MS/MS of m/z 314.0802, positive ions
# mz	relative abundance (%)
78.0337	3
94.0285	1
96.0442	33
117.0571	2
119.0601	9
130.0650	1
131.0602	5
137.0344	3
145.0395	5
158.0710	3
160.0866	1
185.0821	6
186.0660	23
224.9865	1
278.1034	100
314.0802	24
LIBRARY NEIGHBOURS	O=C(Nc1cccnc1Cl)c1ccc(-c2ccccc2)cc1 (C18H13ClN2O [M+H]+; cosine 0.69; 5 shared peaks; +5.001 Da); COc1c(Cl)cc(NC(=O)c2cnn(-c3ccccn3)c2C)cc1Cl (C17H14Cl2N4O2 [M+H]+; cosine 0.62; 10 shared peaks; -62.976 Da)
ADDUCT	[M+H]+
CANDIDATE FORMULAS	C10H17F2N3O2S2 (-0.3 ppm), C15H12ClN5O (-0.4 ppm), C8H11F4N7S (-1.1 ppm), C11H13FN5O3P (-3.5 ppm), C14H16ClNO5 (+3.9 ppm); 29 CHNOPSFCl formulas within 5 ppm
FORMULA	C15H12ClN5O
PRECURSOR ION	C15H13ClN5O+
FRAGMENTS	278.1034 C15H12N5O+; 186.0660 C10H8N3O+; 185.0821 C10H9N4+; 78.0337 C5H4N+
SMILES	Cc1c(C(=O)Nc2cccnc2Cl)cnn1-c1ccccn1
NAME	N-(2-chloro-3-pyridinyl)-5-methyl-1-(2-pyridinyl)-1H-pyrazole-4-carboxamide
INSTRUMENT	Orbitrap ID-X
COLLISION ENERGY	NCE 20/30/60 merged
